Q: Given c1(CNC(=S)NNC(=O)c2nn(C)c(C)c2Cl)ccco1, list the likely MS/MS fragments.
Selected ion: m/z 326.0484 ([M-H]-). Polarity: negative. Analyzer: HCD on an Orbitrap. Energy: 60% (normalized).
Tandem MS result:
41.9980=5% = CNO-,
57.0088=32% = CHN2O-,
57.9751=46% = CNS-,
71.9781=100% = CN2S-,
121.0400=4%,
129.0216=5%,
187.0381=16%,
197.0225=4%,
211.0257=3%
